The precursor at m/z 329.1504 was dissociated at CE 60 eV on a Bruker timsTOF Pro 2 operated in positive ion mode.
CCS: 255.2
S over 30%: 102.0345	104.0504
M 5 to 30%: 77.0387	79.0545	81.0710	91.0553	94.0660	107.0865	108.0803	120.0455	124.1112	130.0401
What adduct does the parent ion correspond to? [M+H]+. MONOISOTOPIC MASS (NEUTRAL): 328.1423. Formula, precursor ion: C18H21N2O4+. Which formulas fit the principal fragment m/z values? 124.1112 C8H14N+; 120.0455 C7H6NO+; 104.0504 C7H6N+; 102.0345 C7H4N+; 94.0660 C6H8N+; 81.0710 C6H9+; 79.0545 C6H7+; 77.0387 C6H5+. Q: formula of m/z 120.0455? C7H6NO+. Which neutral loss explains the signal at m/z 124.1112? C10H7NO4. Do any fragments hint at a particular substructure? 77.0387 = phenyl. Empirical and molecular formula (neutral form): C18H20N2O4. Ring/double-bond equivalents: 10. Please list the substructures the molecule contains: carboxylic acid, amide, nitrile, benzene ring, pyrrolidine. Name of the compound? 1-[2-(4-cyanophenoxy)acetyl]-octahydro-1H-indole-2-carboxylic acid. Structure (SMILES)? N#Cc1ccc(OCC(=O)N2C(C(=O)O)CC3CCCCC32)cc1.
